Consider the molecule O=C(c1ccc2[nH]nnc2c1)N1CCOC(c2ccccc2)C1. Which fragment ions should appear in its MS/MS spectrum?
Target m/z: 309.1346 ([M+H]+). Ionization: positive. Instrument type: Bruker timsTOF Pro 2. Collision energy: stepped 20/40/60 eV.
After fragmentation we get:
90.0348 41
118.0294 60
146.0358 100
146.0972 7
152.0629 6
164.1078 14
165.0704 6
167.0864 5
190.0647 24
194.0967 7
222.1028 6
309.1350 55
CCS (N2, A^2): 176.5
